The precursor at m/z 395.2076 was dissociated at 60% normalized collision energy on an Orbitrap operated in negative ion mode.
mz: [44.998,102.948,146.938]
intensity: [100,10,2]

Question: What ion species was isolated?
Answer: [M+HCOO]-
Question: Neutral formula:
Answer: C20H30O5
Question: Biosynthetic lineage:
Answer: Terpenoids; Diterpenoids
Question: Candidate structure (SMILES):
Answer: C=C1C(=O)C23C(O)CC4C(C)(C)CCC(O)C4(CO)C2CCC1C3O
Question: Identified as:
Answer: kamebakaurin
Question: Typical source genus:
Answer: Isodon
